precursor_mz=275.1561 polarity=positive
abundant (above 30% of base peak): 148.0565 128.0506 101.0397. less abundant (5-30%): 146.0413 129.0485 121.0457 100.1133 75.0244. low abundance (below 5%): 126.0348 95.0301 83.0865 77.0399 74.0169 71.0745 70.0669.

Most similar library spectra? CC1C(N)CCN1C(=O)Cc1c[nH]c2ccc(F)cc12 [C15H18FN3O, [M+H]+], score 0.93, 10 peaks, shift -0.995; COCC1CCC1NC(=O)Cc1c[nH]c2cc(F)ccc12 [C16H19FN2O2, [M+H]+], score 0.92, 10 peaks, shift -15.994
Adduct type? [M+H]+
Molecular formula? C16H19FN2O
Report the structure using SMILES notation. CC(C)C1(NC(=O)Cc2c[nH]c3cc(F)ccc23)CC1
MS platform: Bruker timsTOF Pro 2
Collision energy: 60 eV
CCS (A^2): 163.8
